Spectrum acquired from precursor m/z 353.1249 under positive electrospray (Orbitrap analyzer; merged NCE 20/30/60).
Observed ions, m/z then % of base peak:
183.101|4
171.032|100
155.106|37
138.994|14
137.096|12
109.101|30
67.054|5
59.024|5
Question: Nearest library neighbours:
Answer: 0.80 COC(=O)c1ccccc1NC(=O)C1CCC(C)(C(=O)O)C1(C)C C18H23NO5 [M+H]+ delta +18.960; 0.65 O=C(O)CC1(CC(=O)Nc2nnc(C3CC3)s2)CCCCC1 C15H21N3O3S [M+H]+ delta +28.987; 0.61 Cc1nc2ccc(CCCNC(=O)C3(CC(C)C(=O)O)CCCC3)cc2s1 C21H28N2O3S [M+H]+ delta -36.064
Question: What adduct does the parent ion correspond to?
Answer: [M+H]+
Question: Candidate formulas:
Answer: C11H13F5N8 (-2.0 ppm), C17H21ClN2O4 (-3.9 ppm), C9H22ClFN4O7 (+4.3 ppm); 42 CHNOPSFCl formulas within 5 ppm
Question: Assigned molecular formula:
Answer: C17H21ClN2O4
Question: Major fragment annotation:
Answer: 171.032 C7H8ClN2O+, 155.106 C9H15O2+, 109.101 C8H13+
Question: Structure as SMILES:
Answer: CC1(C(=O)O)CCC(C(=O)NNC(=O)c2ccccc2Cl)C1(C)C
